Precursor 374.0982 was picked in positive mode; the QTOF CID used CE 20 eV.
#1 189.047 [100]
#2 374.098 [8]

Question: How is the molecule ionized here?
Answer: [M+H]+
Question: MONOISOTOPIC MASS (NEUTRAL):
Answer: 373.0896
Question: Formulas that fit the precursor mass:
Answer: C18H16FN3O3S (+3.4 ppm), C8H20ClF3N5O4P (+4.2 ppm), C14H25Cl2NO4S (+7.5 ppm); 126 CHNOPSFCl formulas within 10 ppm
Question: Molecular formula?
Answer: C18H16FN3O3S
Question: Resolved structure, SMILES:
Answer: CN(C(=O)c1ccn(-c2ccccc2F)n1)c1ccc(S(C)(=O)=O)cc1
